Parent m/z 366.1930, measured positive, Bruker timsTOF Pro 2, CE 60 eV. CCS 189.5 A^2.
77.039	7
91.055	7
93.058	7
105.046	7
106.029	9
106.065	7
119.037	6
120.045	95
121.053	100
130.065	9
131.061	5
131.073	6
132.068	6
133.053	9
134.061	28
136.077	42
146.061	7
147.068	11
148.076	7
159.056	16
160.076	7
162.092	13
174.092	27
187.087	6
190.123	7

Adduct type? [M+H]+
What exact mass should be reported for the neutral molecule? 365.1852
Which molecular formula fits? C20H23N5O2
Any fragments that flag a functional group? 77.039 = phenyl
What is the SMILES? COc1ccccc1N1CCC(Nc2ncccc2-c2nc(C)no2)CC1
